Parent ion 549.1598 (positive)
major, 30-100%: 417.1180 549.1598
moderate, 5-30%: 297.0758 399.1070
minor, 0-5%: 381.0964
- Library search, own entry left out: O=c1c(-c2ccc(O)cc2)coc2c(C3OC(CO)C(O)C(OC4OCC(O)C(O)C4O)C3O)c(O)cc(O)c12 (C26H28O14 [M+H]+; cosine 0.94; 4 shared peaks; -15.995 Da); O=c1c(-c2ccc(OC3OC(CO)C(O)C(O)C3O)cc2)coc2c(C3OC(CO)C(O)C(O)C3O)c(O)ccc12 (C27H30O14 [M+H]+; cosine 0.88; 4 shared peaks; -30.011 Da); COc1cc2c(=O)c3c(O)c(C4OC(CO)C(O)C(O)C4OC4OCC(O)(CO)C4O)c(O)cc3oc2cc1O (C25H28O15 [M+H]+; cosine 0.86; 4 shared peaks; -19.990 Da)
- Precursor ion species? [M+H]+
- What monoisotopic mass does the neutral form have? 548.1530
- Based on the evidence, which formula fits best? C26H28O13
- Which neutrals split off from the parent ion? C5H8O4 (an anhydropentose) to 417.1180
- What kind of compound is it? Isoflavonoids
- Which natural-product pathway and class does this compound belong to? Shikimates and Phenylpropanoids; Isoflavonoids
- Can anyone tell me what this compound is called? Puerarin 6''-O-xyloside
- Enter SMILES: O=c1c(-c2ccc(O)cc2)coc2c(C3OC(COC4OCC(O)C(O)C4O)C(O)C(O)C3O)c(O)ccc12
- Taxonomic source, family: Fabaceae
- Which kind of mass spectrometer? Orbitrap ID-X
- Which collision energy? 20% (normalized)
